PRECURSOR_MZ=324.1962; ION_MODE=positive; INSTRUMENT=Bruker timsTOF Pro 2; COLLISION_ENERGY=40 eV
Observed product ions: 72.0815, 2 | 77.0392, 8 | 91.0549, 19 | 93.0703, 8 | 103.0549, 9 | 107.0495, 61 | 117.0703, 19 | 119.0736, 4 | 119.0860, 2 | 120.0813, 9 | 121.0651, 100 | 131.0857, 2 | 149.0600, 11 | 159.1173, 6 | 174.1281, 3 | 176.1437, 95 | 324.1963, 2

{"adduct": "[M+H]+", "formula": "C21H25NO2", "fragments": "176.1437 C12H18N+, 121.0651 C8H9O+, 117.0703 C9H9+, 107.0495 C7H7O+, 91.0549 C7H7+", "diagnostic_ions": "91.0549 = benzyl/tropylium; 77.0392 = phenyl", "smiles": "CC1(C)CN(C(=O)CCc2cccc(O)c2)CC1c1ccccc1", "name": "1-(3,3-dimethyl-4-phenylpyrrolidin-1-yl)-3-(3-hydroxyphenyl)propan-1-one"}
